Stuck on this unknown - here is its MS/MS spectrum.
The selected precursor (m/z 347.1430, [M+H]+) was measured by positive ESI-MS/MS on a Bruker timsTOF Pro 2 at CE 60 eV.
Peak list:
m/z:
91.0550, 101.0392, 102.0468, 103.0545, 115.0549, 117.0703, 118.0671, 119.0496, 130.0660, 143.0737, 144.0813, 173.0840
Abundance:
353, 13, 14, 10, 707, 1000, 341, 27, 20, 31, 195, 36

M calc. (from [M+H]+): 347.1430 - 1.0073 = 346.1357 Da
Elemental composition C18H22N2O3S (+1.8 ppm, RDBE 9), picked from 78 formulas within 10 ppm.
Fragment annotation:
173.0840 C11H11NO+, loss of C7H12NO2S
144.0813 C10H10N+, loss of C8H13NO3S
143.0737 C10H9N+, loss of C8H14NO3S
118.0671 C5H12NS+, loss of C13H11NO3
91.0550 C7H7+, loss of C11H16N2O3S
Answer: C18H22N2O3S, c1cc(-c2nc(CS(=O)CC(=O)NC3CCCC3)co2)ccc1C
